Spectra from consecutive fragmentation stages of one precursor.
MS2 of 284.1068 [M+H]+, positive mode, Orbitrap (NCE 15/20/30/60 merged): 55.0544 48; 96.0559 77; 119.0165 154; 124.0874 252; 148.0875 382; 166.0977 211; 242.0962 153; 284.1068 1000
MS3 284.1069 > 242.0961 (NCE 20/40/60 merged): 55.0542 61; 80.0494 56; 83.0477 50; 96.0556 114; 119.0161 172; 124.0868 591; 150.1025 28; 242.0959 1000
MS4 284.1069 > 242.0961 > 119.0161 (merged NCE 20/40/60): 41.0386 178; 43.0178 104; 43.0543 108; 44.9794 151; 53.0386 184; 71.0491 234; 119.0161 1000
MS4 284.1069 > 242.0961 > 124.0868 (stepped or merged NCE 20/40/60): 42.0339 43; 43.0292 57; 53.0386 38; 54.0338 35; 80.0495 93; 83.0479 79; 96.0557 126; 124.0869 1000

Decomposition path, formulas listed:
C12H18N3O3S+ -(C2H2O)-> C10H16N3O2S+ -(C6H9N3)-> C4H7O2S+
C12H18N3O3S+ -(C2H2O)-> C10H16N3O2S+ -(C4H6O2S)-> C6H10N3+
FORMULA	C12H17N3O3S
SMILES	CC(=O)Nc1cc(C2CC2)nn1C1CCS(=O)(=O)C1
